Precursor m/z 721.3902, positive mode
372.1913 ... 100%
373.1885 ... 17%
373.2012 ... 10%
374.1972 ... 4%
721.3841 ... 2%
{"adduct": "[2M+Na]+", "formula": "C18H27N3O4", "instrument": "Bruker timsTOF Pro 2", "collision_energy": "20 eV", "ccs": "262.5"}
